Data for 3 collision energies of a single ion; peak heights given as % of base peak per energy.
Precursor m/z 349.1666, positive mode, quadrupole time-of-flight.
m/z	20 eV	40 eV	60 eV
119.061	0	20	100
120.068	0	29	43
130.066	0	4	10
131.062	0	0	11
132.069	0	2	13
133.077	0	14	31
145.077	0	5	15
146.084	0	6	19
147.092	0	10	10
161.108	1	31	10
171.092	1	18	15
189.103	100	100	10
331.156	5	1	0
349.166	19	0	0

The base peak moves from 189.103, C11H13N2O+, at the lowest energy to 119.061, C7H7N2+, at the highest.
1. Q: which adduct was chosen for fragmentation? [M+H]+
2. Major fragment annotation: 189.103 C11H13N2O+, 171.092 C11H11N2+, 161.108 C10H13N2+, 147.092 C9H11N2+, 146.084 C9H10N2+, 145.077 C9H9N2+, 133.077 C8H9N2+, 132.069 C8H8N2+
3. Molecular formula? C20H20N4O2
4. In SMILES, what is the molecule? Cc1cccc(-c2noc(CNc3ccccc3N3CCCC3=O)n2)c1
